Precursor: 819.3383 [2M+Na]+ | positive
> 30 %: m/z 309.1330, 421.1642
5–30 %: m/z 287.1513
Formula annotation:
C21H23FN4O3
What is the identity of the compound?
N-{5,6-dimethyl-7-[(oxolan-2-yl)methyl]-7H-pyrrolo[2,3-d]pyrimidin-4-yl}-2-(2-fluorophenoxy)acetamide
Annotation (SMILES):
Cc1c(C)n(CC2CCCO2)c2ncnc(NC(=O)COc3ccccc3F)c12
Instrument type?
Bruker timsTOF Pro 2
Which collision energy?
stepped 20/40/60 eV
Collision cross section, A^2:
291.4
